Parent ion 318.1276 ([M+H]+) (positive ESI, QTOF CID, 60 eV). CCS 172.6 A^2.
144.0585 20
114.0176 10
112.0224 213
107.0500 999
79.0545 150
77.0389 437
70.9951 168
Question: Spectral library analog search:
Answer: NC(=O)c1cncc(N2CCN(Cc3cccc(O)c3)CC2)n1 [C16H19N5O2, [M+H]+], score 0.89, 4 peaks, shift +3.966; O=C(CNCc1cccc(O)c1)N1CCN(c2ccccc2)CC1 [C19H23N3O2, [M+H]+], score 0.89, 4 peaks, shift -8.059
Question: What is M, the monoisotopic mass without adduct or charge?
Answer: 317.1198
Question: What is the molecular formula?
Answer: C16H19N3O2S
Question: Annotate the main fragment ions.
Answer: 112.0224 C5H6NS+; 107.0500 C7H7O+; 79.0545 C6H7+; 77.0389 C6H5+
Question: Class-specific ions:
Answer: 77.0389 = phenyl
Question: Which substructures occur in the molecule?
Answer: phenol; urea; benzene ring; thiazole
Question: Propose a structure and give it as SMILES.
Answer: Cc1nc(CNC(=O)N(Cc2cccc(O)c2)C2CC2)cs1
